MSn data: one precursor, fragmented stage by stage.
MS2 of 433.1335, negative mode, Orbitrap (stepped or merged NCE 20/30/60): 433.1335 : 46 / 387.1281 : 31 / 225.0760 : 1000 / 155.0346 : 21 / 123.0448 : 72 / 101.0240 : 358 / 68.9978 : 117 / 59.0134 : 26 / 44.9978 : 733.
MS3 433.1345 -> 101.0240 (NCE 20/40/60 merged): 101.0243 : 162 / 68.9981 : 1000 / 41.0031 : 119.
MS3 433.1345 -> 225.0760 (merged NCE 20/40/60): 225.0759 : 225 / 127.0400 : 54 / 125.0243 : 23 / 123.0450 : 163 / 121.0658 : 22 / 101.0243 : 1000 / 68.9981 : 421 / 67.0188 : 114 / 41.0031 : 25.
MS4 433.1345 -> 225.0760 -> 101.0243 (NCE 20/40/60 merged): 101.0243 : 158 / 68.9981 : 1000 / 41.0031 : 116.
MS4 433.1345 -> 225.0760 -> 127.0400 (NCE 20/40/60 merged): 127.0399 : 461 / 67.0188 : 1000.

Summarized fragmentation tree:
C18H25O12- -(C14H20O9)-> C4H5O3-
C18H25O12- -(C7H12O7)-> C11H13O5- -(C7H8O2)-> C4H5O3-
C18H25O12- -(C7H12O7)-> C11H13O5- -(C5H6O2)-> C6H7O3-
{"adduct": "[M+HCOO]-", "formula": "C17H24O10", "np_class": "Terpenoids / Monoterpenoids / Iridoids monoterpenoids", "name": "7-Ketologanin", "smiles": "COC(=O)C1=COC(OC2OC(CO)C(O)C(O)C2O)C2C(C)C(=O)CC12"}
